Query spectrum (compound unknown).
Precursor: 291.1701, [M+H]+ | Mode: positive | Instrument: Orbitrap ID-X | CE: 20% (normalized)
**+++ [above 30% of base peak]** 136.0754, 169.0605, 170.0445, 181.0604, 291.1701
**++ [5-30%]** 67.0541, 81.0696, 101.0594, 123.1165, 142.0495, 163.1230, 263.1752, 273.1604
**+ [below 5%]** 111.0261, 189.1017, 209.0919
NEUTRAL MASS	290.1630
FORMULA	C16H22N2O3
RDBE	7
SMILES	COc1c[nH]c(C(=O)NC2CC2C2CCCCC2)cc1=O
